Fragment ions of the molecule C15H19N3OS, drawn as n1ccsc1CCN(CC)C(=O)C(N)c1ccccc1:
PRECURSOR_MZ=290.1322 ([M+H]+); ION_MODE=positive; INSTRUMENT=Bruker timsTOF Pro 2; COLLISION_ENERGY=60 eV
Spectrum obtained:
+++ >30%: 79.0547; 106.0659; 100.0224; 112.0219; 91.0546. ++ 5-30%: 77.0391; 146.0971; 118.0661; 103.0546; 145.0523; 146.0621. + <5%: 134.0972; 65.0389; 114.0184; 102.0185; 117.0579.
